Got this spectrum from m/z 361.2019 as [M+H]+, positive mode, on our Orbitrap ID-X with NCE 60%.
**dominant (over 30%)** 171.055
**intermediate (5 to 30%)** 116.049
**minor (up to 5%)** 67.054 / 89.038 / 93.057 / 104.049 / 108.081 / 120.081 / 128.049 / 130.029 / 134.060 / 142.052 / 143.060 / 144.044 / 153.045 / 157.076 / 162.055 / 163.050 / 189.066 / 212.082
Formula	C22H24N4O
Smiles	CN(c1ccccc1)C1CCN(C(=O)c2ccnn2-c2ccccc2)CC1
